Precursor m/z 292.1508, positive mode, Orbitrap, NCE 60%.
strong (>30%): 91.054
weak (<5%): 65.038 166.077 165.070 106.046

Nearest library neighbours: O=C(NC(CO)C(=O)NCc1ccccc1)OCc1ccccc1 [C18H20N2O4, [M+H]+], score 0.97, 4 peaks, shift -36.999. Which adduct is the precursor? [M+H]+. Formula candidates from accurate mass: C17H19F2NO (+0.2 ppm), C11H21N3O6 (+1.7 ppm), C14H20F3NO2 (-3.7 ppm), C13H26NO2PS (+4.6 ppm), C12H19F6N (+4.7 ppm); 11 CHNOPSFCl formulas within 5 ppm. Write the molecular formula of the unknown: C17H19F2NO. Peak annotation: 91.054 C7H7+. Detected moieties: alcohol, tertiary amine, benzene ring. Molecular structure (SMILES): c1ccccc1CN(Cc1ccccc1)CC(F)(F)CO.
